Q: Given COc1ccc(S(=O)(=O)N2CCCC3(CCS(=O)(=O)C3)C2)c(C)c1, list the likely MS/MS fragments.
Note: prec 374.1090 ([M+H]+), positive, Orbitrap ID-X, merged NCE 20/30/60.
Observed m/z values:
185.0268 (100, C8H9O3S+), 121.0646 (50, C8H9O+), 91.0539 (35, C7H7+), 139.0752 (25), 137.0596 (16), 95.0488 (12), 188.0740 (4, C8H14NO2S+), 106.0410 (3, C7H6O+), 374.1103 (3, C16H24NO5S2+), 78.0462 (3, C6H6+)
